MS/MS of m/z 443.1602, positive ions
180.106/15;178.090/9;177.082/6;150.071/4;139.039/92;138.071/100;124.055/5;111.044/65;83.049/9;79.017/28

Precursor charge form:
[M+H]+
Neutral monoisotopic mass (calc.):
442.1540
Which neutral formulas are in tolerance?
C14H29ClF2N2O9 (-0.1 ppm), C17H24F2N8S2 (-0.9 ppm), C23H23FN2O6 (-2.5 ppm), C15H25ClF2N6O5 (-3.1 ppm), C26H25ClF2O2 (+4.1 ppm); 121 CHNOPSFCl formulas within 5 ppm
Suggest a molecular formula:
C23H23FN2O6
Assign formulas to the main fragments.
139.039 C7H7O3+, 138.071 C8H9FN+, 111.044 C6H7O2+
Annotation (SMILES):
COC(=O)c1ccc(COc2coc(CN3CCN(c4ccccc4F)CC3)cc2=O)o1
Which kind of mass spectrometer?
Orbitrap ID-X
CE:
NCE 60
